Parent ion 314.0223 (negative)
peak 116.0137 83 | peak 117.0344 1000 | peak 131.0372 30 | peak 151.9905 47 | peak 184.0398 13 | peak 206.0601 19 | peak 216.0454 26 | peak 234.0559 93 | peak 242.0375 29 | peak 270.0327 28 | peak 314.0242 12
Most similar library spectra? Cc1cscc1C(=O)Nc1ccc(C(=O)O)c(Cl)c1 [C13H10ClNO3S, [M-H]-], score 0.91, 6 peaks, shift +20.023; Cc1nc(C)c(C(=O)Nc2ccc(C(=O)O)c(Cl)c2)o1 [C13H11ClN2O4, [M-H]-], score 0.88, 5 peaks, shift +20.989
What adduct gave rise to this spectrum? [M-H]-
Formula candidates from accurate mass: C16H10ClNO4 (-0.8 ppm), C13H9F3NO3P (+7.5 ppm), C7H6F5N7S (-9.5 ppm), C10H7F6N3S (+9.8 ppm); 74 CHNOPSFCl formulas within 10 ppm
Proposed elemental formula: C16H10ClNO4
Can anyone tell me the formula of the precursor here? C16H9ClNO4-
Please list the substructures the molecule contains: carboxylic acid; amide; benzene ring; furan; aryl chloride
Best-matching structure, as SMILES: O=C(O)c1ccc(NC(=O)c2coc3ccccc23)cc1Cl
Compound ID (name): 4-(1-benzofuran-3-amido)-2-chlorobenzoic acid
Which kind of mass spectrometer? Bruker timsTOF Pro 2
Collision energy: 40 eV
CCS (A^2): 179.4
